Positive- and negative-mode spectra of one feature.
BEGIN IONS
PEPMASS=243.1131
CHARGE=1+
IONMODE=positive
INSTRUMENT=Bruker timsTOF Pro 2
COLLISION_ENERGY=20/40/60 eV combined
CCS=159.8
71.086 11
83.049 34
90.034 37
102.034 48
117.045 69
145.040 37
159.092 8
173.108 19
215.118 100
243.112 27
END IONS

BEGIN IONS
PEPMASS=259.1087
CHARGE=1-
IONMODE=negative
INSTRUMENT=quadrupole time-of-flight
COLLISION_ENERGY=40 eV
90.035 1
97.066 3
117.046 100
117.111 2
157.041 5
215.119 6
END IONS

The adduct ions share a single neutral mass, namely 260.1164 from 243.1131 as [M+H-H2O]+; 260.1160 from 259.1087 as [M-H]-.
Formula: C14H16N2O3
Fragments: from the [M+H-H2O]+ precursor, 215.118 C13H15N2O+; 145.040 C8H5N2O+; 117.045 C7H5N2+; 102.034 C7H4N+; 90.034 C6H4N+
Smiles: CC(C)(CC(=O)O)CC(=O)Nc1cccc(C#N)c1
